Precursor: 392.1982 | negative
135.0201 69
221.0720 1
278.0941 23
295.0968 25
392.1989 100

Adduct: [M-H]-
Candidate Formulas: C23H27N3O3 (+0.6 ppm), C20H34ClF2NS (-3.5 ppm), C15H31F4N3O2S (-4.7 ppm), C28H27NO (-9.6 ppm), C24H25F2N3 (+9.7 ppm); 62 CHNOPSFCl formulas within 10 ppm
Formula: C23H27N3O3
Fragments: 295.0968 C16H13N3O3-; 278.0941 C16H12N3O2-; 135.0201 C6H3N2O2-
Rdbe: 12
Smiles: CN1C(=O)CCc2cc(C(=O)Nc3ncccc3OCC3CCCCC3)ccc21
Name: N-[3-(cyclohexylmethoxy)pyridin-2-yl]-1-methyl-2-oxo-1,2,3,4-tetrahydroquinoline-6-carboxamide
Instrument: Bruker timsTOF Pro 2
Collision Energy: 20/40/60 eV combined
Ccs: 202.4
